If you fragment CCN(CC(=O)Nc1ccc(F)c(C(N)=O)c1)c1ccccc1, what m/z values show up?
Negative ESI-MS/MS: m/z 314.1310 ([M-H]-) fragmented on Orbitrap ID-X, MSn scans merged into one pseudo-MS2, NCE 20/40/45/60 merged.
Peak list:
M/Z, rel. int.
41.9982, 21
110.0411, 10
153.0463, 21
193.0416, 5
243.0934, 2
314.1305, 100
